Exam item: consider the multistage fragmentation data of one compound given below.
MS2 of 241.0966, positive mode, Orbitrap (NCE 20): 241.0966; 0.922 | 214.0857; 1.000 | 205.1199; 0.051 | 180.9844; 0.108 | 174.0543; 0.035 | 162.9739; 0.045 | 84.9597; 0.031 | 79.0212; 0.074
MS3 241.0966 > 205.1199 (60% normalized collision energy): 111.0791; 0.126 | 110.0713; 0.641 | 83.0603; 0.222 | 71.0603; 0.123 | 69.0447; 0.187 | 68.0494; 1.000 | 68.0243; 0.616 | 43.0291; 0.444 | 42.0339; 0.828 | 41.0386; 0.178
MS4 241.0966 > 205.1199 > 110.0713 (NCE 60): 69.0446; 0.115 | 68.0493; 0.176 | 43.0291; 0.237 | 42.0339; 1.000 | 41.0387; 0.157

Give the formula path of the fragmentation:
C9H14ClN6+ -(ClH)-> C9H13N6+
Q: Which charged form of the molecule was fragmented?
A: [M+H]+
Q: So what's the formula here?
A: C9H13ClN6
Q: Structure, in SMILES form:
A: CCNc1nc(Cl)nc(NC(C)(C)C#N)n1
Q: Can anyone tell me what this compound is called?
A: Cyanazine
